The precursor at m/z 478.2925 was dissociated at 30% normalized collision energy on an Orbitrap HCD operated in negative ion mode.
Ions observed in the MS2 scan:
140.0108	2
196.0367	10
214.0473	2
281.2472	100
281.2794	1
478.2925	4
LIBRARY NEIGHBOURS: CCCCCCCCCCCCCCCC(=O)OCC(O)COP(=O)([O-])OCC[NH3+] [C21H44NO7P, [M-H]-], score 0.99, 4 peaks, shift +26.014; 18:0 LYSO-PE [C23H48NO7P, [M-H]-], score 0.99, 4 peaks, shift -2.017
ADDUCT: [M-H]-
FORMULA: C23H46NO7P
NAME: LPE 18:1
SMILES: CCCCCCCCC=CCCCCCCCC(=O)OCC(O)COP(=O)(O)OCCN
